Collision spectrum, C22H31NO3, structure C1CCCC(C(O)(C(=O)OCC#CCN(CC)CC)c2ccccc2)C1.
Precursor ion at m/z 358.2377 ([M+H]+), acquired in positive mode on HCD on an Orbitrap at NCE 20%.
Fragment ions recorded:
54.034	0.02
82.065	0.03
96.081	0.03
97.028	0.03
124.112	0.23
142.122	0.10
340.226	0.08
358.237	1.00
